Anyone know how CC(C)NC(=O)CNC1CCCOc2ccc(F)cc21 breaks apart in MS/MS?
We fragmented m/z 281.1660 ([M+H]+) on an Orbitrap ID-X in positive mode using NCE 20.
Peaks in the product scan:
{"data": {"117.1022": [100, "C5H13N2O+"], "165.0711": [98, "C10H10FO+"], "60.0807": [7, "C3H10N+"], "109.0448": [4, "C7H6F+"]}}
